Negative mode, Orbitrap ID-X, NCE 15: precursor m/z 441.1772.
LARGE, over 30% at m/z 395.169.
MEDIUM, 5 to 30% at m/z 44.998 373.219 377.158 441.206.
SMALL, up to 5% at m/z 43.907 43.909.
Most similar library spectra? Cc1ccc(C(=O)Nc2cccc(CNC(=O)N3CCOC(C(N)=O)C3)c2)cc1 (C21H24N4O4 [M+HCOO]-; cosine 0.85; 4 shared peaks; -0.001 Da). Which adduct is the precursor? [M+HCOO]-. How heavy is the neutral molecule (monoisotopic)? 396.1784. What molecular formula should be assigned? C20H28O8. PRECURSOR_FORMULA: C21H29O10-. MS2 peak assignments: 44.998 CHO2-. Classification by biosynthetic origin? Terpenoids / Triterpenoids / Quassinoids. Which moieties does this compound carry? lactone; ketone; alcohol. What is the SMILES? CC1=CC(=O)C(O)C2(C)C1CC1OC(=O)C(O)C3(O)C(C)C(O)C(O)C2C13C. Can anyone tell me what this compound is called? 14,15beta-dihydroxyklaineanone. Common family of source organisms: Simaroubaceae.
